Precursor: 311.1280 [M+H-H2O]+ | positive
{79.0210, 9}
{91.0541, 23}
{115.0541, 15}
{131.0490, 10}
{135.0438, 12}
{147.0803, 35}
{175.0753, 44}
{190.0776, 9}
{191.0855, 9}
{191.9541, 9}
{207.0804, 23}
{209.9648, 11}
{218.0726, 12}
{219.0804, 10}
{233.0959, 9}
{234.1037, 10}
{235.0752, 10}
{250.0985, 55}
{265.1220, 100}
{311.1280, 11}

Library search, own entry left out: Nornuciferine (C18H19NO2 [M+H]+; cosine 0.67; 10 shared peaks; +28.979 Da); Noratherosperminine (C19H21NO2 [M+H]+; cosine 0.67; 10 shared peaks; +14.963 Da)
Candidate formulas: C19H20O5 (+0.7 ppm), C12H23ClF2N4S (+3.9 ppm), C14H29ClO2S2 (+4.7 ppm); 26 CHNOPSFCl formulas within 5 ppm
Molecular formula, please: C19H20O5
Which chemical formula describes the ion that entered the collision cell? C19H19O4+
Product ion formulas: 265.1220 C18H17O2+, 250.0985 C17H14O2+, 175.0753 C11H11O2+
Losses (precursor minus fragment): CH2O2 (formic acid (or H2O + CO)) to 265.1220
Molecule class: Phenylpropanoids and polyketides / Stilbenes
SMILES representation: COc1ccccc1C(=O)C(CCC(=O)O)c1ccccc1OC
Give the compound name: 4,5-bis(2-methoxyphenyl)-5-oxopentanoic acid
MS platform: Orbitrap ID-X, MSn scans merged into one pseudo-MS2
Collision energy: merged NCE 15/20/40/60
